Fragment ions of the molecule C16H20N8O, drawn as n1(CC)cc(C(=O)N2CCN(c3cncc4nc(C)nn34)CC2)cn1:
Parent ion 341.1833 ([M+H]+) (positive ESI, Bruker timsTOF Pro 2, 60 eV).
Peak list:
INTENSE [above 30% of base peak]	95.0243, 123.0558
MODERATE [5-30%]	164.0822
FAINT [below 5%]	192.1140
